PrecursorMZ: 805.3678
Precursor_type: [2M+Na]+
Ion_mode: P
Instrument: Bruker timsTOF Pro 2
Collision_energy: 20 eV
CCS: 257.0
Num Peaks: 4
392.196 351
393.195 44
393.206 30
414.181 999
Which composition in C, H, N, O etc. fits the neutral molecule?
C23H25N3O3
